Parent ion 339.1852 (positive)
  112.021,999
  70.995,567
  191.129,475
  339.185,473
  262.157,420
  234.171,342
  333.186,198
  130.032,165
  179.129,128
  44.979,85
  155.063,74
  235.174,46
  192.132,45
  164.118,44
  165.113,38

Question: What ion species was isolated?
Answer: [M+NH4]+
Question: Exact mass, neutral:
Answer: 321.1511
Question: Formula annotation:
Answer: C16H23N3O2S
Question: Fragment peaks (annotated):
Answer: 155.063 C7H11N2S+; 112.021 C5H6NS+
Question: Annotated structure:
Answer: O=C(C1CN(Cc2nc3c(s2)CCC3)CCO1)N1CCCC1
Question: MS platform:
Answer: Orbitrap ID-X
Question: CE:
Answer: merged NCE 20/30/60
